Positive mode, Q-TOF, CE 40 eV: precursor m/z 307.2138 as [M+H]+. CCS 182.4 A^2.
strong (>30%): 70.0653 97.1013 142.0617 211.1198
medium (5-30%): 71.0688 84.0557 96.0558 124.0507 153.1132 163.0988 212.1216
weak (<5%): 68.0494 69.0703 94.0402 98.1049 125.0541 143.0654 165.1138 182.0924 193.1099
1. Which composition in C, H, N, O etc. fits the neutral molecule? C16H26N4O2
2. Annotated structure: CC1CCCCC1OCC(=O)Nc1ccn(C2CCNC2)n1
